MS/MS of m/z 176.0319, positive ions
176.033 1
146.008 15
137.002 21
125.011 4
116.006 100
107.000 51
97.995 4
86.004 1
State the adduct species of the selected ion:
[M+Na]+
State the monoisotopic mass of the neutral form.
153.0426
Formulas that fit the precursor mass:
C7H7NO3 (+0.6 ppm), C5H9F2NS (+2.0 ppm)
Q: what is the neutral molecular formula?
C7H7NO3
Instrument:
Orbitrap ID-X
Energy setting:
15% (normalized)
